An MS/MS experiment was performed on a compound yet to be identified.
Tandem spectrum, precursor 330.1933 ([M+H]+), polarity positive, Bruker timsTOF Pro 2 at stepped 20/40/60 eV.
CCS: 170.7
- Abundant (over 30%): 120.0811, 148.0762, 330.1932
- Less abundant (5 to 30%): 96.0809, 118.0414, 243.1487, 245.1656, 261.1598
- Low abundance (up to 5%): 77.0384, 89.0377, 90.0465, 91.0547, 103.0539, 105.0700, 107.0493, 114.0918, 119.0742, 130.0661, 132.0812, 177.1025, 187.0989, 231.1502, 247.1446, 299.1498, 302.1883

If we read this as [M+H]+, the neutral should be 330.1933 - 1.0073 = 329.1860 Da.
Accurate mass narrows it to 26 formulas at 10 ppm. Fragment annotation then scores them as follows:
C14H24FN5O3 -0.9 ppm, 91%
C17H23N5O2 +2.6 ppm, 97%
C12H24ClN9 +5.2 ppm, 87%
Fragment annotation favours C17H23N5O2, with a +2.6 ppm error and RDBE of 9.
Fragment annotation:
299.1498 C16H19N4O2+, loss of methylamine (CH5N)
261.1598 C15H21N2O2+, loss of C2H3N3
245.1656 C15H21N2O+, loss of C2H3N3O
243.1487 C15H19N2O+, loss of C2H5N3O
148.0762 C9H10NO+, loss of C8H14N4O
120.0811 C8H10N+, loss of C9H14N4O2
118.0414 C6H4N3+, loss of C11H20N2O2
96.0809 C6H10N+, loss of C11H14N4O2
91.0547 C7H7+, loss of C10H17N5O2; benzyl/tropylium
Likely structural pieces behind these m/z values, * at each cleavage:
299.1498 *C(=O)c1ccc(CN2CCCC(O)(Cn3ccnn3)C2)cc1
261.1598 *CC1(O)CCCN(Cc2ccc(C(=O)NC)cc2)C1
245.1656 *CC1(*)CCCN(Cc2ccc(C(=O)NC)cc2)C1
243.1487 *CC1(*)CCCN(Cc2ccc(C(=O)NC)cc2)C1
ID: CNC(=O)c1ccc(CN2CCCC(O)(Cn3ccnn3)C2)cc1  FORMULA: C17H23N5O2
